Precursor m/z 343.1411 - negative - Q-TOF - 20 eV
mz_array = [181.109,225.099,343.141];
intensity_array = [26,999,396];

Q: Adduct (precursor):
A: [M-H]-
Q: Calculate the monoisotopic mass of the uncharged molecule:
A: 344.1485
Q: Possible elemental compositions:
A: C17H20N4O4 (-0.2 ppm), C17H28O3S2 (+1.1 ppm), C20H19F3N2 (-4.8 ppm), C15H19F3N4O2 (+6.9 ppm); 59 CHNOPSFCl formulas within 10 ppm
Q: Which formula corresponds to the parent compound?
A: C17H20N4O4
Q: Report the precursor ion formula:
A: C17H19N4O4-
Q: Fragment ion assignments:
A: 225.099 C9H13N4O3-
Q: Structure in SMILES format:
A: O=C(NCCc1nc(=O)o[nH]1)C1CCCN1C(=O)Cc1ccccc1
